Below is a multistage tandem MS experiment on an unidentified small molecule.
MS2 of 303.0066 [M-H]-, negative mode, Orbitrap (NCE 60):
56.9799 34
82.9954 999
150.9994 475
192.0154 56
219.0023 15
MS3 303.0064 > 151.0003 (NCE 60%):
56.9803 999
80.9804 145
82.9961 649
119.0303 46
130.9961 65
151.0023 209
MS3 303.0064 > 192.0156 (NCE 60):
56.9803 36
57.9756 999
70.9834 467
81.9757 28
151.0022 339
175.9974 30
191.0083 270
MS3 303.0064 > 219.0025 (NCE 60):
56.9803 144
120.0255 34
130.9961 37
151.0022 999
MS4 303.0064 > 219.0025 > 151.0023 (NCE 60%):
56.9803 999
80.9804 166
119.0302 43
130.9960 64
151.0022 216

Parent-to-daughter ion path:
C14H8FN2OS2- -(C5H3OS)-> C9H5FN2S-
Proposed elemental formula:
C14H9FN2OS2
Report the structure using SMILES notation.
O=C(Nc1nc(-c2ccc(F)cc2)cs1)c1cccs1
